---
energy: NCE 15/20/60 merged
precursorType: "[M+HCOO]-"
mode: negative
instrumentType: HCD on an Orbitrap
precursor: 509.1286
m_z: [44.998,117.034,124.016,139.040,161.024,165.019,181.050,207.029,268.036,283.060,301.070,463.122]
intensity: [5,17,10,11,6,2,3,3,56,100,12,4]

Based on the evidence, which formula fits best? C22H24O11
Q: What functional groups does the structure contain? phenol, alcohol, methoxy, glycoside, benzene ring
SMILES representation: COc1cc(O)c2c(=O)cc(C3(O)C=CC(OC4OC(CO)C(O)C(O)C4O)C=C3)oc2c1
